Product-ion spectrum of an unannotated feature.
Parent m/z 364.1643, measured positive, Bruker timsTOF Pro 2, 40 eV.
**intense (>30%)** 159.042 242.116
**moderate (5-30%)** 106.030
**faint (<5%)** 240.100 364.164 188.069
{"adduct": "[M+H]+", "precursor_ion": "C19H21F3N3O+", "formula": "C19H20F3N3O", "rdbe": "10", "smiles": "O=C(NC1CCN(Cc2cccc(C(F)(F)F)c2)CC1)c1cccnc1", "name": "N-(1-{[3-(trifluoromethyl)phenyl]methyl}piperidin-4-yl)pyridine-3-carboxamide"}
